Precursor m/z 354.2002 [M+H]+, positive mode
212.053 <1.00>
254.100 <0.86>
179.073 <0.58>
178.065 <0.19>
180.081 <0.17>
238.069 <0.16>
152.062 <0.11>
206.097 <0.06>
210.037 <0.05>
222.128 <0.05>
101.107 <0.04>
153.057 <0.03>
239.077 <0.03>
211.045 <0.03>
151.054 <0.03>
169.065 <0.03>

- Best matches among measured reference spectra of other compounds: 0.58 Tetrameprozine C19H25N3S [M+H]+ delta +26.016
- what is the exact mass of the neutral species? 353.1926
- Which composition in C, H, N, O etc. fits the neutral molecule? C21H27N3S
- Fragment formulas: 254.100 C16H16NS+, 239.077 C15H13NS+, 238.069 C15H12NS+, 222.128 C16H16N+, 212.053 C13H10NS+, 211.045 C13H9NS+, 210.037 C13H8NS+, 101.107 C5H13N2+
- Proposed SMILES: CC(C)c1ccc2c(c1)C(N1CCN(C)CC1)Cc1cccnc1S2
- MS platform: Orbitrap ID-X, MSn scans merged into one pseudo-MS2
- Energy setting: NCE 20/30/40/60 merged
